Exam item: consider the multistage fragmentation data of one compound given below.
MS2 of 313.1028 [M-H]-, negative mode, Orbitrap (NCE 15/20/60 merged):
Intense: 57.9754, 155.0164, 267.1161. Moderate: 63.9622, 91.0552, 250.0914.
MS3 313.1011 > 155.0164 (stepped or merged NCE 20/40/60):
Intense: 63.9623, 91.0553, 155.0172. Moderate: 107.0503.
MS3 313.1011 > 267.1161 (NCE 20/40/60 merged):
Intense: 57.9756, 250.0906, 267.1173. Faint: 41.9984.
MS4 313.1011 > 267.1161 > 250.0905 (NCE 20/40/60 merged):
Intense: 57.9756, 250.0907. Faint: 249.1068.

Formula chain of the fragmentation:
C17H17N2O2S- -(C10H10N2)-> C7H7O2S-
Identify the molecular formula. C17H18N2O2S. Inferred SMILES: Cc1ccc(S(=O)(=O)NN=C(c2ccccc2)C2CC2)cc1.
